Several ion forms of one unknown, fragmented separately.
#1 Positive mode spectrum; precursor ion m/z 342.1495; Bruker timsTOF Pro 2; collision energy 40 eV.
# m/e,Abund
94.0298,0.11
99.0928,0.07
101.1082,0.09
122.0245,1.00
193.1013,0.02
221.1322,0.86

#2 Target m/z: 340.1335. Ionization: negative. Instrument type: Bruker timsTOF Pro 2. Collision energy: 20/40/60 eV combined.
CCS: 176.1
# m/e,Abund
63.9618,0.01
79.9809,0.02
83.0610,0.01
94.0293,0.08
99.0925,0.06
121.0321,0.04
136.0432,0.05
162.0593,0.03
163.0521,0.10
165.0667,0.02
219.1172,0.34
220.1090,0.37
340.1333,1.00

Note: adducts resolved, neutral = 341.1422 from 342.1495 as [M+H]+; 341.1408 from 340.1335 as [M-H]-.
Formula: C15H23N3O4S
Fragments: from the [M+H]+ precursor, 221.1322 C9H21N2O2S+, 122.0245 C6H4NO2+, 101.1082 C5H13N2+, 99.0928 C5H11N2+, 94.0298 C5H4NO+
Smiles: CCCCS(=O)(=O)N1CCCN(C(=O)c2cccnc2O)CC1
